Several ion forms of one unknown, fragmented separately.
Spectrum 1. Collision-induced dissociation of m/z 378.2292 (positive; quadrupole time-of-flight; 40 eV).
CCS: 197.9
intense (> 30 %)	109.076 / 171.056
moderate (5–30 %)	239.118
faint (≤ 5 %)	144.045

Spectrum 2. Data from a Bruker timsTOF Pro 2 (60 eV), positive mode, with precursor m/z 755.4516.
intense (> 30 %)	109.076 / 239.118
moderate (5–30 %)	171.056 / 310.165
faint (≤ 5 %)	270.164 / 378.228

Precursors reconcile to 377.2219 from 378.2292 as [M+H]+; 377.2222 from 755.4516 as [2M+H]+.
Identify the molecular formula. C22H27N5O
What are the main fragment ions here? from the [2M+H]+ precursor, 378.228 C22H28N5O+; 310.165 C17H20N5O+; 239.118 C15H15N2O+; 171.056 C10H7N2O+; 109.076 C6H9N2+
Compound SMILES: C1CCC(n2ncc(C(=O)N(C)Cc3cnn(C)c3C)c2-c2ccccc2)C1
